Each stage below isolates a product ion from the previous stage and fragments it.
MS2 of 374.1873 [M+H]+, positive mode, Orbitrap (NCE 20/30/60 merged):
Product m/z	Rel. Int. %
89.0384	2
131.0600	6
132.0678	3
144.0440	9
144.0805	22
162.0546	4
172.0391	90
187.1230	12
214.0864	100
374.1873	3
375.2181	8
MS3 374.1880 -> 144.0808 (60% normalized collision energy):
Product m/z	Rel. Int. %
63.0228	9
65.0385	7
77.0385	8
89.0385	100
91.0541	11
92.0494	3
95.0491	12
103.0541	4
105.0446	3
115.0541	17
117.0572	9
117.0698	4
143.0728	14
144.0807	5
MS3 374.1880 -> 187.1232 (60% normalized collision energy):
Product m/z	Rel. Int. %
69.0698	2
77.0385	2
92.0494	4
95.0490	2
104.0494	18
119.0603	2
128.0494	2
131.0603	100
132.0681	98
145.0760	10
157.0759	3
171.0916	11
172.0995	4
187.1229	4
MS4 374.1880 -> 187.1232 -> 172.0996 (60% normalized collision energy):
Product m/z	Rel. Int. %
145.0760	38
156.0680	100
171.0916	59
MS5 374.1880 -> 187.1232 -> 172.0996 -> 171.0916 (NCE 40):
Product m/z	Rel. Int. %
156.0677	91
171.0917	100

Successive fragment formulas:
C23H24N3O2+ -(C13H14N2O2)-> C10H10N+
C23H24N3O2+ -(C11H9NO2)-> C12H15N2+ -(CH3)-> C11H12N2+ -(H)-> C11H11N2+
{"formula": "C23H23N3O2", "class": "Isoquinolines and derivatives / Isoquinolones and derivatives", "smiles": "C(CNC(=O)c1cn(C(C)C)c(=O)c2ccccc12)c1c[nH]c2ccccc12"}
